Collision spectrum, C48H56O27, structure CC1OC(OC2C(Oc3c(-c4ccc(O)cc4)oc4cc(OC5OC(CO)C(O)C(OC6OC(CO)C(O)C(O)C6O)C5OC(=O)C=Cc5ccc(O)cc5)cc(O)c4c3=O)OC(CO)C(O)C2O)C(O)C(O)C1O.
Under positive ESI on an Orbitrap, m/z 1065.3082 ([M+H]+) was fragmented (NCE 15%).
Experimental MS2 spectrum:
over 30% | 147.044 [C9H7O2+],309.097
5 to 30% | 287.055,291.087,471.151 [C21H27O12+]
up to 5% | 129.054 [C6H9O3+],449.109 [C21H21O11+]
